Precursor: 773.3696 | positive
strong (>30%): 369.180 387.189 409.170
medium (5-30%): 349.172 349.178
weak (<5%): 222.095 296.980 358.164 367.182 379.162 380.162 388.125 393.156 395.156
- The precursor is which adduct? [2M+H]+
- Chemical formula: C19H25F3N2O3
- Formula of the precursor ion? C38H51F6N4O6+
- Give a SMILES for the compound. CC(C)(C)C(=O)Nc1ccc(F)c(C(=O)NCC2(O)CCC(F)(F)CC2)c1
- Instrument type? Bruker timsTOF Pro 2
- Collision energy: 40 eV
- Collision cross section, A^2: 264.0
